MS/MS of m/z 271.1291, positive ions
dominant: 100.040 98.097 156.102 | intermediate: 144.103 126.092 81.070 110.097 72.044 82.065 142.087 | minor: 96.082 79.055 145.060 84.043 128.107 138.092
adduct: [M+H]+
formula: C12H18N2O5
fragments: 156.102 C8H14NO2+; 144.103 C7H14NO2+; 126.092 C7H12NO+; 110.097 C7H12N+; 100.040 C4H6NO2+; 98.097 C6H12N+; 81.070 C6H9+; 72.044 C3H6NO+
smiles: CN1C(=O)OCC1C(=O)N1CCC(C)(C(=O)O)CC1
instrument: Bruker timsTOF Pro 2
collision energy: 40 eV
ccs: 160.0
